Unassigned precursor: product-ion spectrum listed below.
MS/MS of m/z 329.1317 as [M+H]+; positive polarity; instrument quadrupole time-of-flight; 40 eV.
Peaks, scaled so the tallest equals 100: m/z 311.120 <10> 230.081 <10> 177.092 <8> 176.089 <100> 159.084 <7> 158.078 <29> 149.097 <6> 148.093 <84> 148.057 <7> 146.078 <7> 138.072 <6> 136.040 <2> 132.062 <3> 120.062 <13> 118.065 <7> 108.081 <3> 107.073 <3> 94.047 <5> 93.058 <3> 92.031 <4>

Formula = C15H18F2N2O4
Name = 5-[1-(2,2-difluoroethyl)piperidine-4-amido]-2-hydroxybenzoic acid
Smiles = O=C(O)c1cc(NC(=O)C2CCN(CC(F)F)CC2)ccc1O
